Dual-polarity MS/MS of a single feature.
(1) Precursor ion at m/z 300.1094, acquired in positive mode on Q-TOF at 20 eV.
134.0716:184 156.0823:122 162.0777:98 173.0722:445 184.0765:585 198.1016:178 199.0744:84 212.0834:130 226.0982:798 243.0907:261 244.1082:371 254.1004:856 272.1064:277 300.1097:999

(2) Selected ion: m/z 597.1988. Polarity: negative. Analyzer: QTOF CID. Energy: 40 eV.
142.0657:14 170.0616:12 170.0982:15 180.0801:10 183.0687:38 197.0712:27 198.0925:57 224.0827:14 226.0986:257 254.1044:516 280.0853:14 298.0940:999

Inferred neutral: 299.1021 from 300.1094 as [M+H]+, 299.1030 from 597.1988 as [2M-H]-
formula	C14H13N5O3
fragments	from the [M+H]+ precursor, 243.0907 C12H11N4O2+; 199.0744 C13H11O2+; 184.0765 C12H10NO+; 162.0777 C7H8N5+; 156.0823 C11H10N+
smiles	O=C(O)CCC12CCC(=O)N1c1ccccc1-c1nnnn12
